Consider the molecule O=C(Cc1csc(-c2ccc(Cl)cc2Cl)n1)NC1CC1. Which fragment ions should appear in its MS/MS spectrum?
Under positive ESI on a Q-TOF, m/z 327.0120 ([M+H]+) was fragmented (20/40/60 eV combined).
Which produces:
# big peaks (30-100%)
241.9600 [C10H6Cl2NS+],269.9548 [C11H6Cl2NOS+],327.0129 [C14H13Cl2N2OS+]
# mid-size peaks (5-30%)
70.9965,171.9722,309.0026 [C14H11Cl2N2S+]
Ion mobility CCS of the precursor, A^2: 172.2
